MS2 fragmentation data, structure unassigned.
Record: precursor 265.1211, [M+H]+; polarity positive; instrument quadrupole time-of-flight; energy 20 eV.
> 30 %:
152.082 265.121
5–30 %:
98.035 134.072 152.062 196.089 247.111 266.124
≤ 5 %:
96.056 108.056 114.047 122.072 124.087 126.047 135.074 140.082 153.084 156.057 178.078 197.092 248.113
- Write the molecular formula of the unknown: C11H13FN6O
- Which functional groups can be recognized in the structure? pyrimidine, aryl fluoride
- Title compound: 5-fluoro-N-{[(2R,5S)-5-(1H-1,2,4-triazol-5-yl)oxolan-2-yl]methyl}pyrimidin-2-amine
- SMILES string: C(Nc1ncc(F)cn1)C1CCC(c2ncn[nH]2)O1
